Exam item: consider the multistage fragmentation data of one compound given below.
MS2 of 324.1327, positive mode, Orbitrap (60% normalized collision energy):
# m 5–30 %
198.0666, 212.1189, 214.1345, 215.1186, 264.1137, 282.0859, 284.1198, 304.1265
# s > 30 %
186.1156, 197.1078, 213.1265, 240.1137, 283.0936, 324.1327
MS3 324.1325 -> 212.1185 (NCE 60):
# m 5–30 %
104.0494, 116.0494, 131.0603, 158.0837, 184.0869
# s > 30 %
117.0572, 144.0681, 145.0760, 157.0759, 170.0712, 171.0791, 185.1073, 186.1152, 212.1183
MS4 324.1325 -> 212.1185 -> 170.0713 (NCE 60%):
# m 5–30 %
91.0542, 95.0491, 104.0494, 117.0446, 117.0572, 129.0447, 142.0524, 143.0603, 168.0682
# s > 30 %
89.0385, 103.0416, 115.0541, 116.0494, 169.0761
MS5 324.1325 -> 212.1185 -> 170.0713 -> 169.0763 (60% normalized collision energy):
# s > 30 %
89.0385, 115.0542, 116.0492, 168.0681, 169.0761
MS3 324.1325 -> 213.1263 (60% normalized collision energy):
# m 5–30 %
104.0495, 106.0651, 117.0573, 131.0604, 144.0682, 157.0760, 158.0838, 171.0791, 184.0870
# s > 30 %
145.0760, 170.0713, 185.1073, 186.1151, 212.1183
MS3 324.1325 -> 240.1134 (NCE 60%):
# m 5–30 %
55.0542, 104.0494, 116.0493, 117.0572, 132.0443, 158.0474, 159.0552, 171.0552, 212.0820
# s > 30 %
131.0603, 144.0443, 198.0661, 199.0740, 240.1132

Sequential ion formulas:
C16H17F3N3O+ -(C3H3F3O)-> C13H14N3+ -(C3H6)-> C10H8N3+
C16H17F3N3O+ -(C2H3F3)-> C14H14N3O+
ADDUCT	[M+H]+
FORMULA	C16H16F3N3O
SMILES	FC(F)(F)CC(=O)Nc1cccc(-c2cn3c(n2)CCCC3)c1
